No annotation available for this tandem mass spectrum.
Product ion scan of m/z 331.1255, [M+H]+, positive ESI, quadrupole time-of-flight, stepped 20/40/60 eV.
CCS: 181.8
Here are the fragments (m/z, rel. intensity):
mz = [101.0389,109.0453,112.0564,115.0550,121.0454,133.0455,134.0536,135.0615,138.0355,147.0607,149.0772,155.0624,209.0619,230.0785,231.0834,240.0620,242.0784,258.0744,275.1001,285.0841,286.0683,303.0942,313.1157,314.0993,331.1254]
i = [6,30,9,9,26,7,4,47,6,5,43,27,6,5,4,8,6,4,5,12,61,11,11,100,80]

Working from [M+H]+: M = 331.1255 - 1.0073 = 330.1182 Da.
There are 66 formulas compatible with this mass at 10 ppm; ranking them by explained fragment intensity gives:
C18H16F2N2O2 +0.7 ppm, 99%
C15H17F3N2O3 -2.7 ppm, 95%
C11H13F3N8O +5.4 ppm, 94%
Scoring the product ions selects C18H16F2N2O2 (mass error +0.7 ppm, RDBE 11).
Peak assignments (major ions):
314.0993 C18H14F2NO2+, loss of ammonia (H3N)
313.1157 C18H15F2N2O+, loss of water (H2O)
303.0942 C16H13F2N2O2+, loss of ethylene (C2H4)
286.0683 C16H10F2NO2+, loss of C2H7N
285.0841 C16H11F2N2O+, loss of C2H6O
240.0620 C15H8F2N+, loss of C3H9NO2
121.0454 C8H6F+, loss of C10H11FN2O2
109.0453 C7H6F+, loss of C11H11FN2O2; fluorobenzyl
101.0389 C8H5+, loss of C10H12F2N2O2
Annotation: N(C(=O)C1(c2cccc(F)c2)CCC1)c1ccc(F)c(C(N)=O)c1, C18H16F2N2O2
